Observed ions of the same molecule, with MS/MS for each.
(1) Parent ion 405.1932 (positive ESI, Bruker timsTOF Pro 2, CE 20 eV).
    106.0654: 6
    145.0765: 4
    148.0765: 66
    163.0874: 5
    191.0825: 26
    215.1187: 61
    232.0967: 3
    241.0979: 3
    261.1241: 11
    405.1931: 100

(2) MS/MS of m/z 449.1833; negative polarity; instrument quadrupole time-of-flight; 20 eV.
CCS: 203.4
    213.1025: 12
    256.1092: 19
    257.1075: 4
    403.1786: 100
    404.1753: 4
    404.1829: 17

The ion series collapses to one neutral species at 404.1859 from 405.1932 as [M+H]+, 404.1851 from 449.1833 as [M+HCOO]-.
1. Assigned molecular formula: C23H24N4O3
2. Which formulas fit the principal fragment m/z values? from the [M+HCOO]- precursor, 403.1786 C23H23N4O3-, 256.1092 C14H14N3O2-, 213.1025 C13H13N2O-
3. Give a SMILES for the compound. CC(=O)Nc1ccc(CNC(=O)C2CCOC2c2cnn(-c3ccccc3)c2)cc1
4. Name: (2S,3S)-N-[(4-acetamidophenyl)methyl]-2-(1-phenyl-1H-pyrazol-4-yl)oxolane-3-carboxamide
